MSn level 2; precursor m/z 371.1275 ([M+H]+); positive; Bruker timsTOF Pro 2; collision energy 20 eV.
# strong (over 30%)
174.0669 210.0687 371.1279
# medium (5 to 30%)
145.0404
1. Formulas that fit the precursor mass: C10H21ClFN8O2P (+1.2 ppm), C19H19ClN4O2 (+1.5 ppm), C21H19FO5 (-3.9 ppm), C12H21F2N4O5P (-4.2 ppm), C16H29Cl2O3P (-7.9 ppm); 120 CHNOPSFCl formulas within 10 ppm
2. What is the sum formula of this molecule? C19H19ClN4O2
3. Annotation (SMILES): O=C(NCc1cc(Cl)ccc1N1CCOCC1)c1cn2ccccc2n1
4. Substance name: N-{[5-chloro-2-(morpholin-4-yl)phenyl]methyl}imidazo[1,2-a]pyridine-2-carboxamide
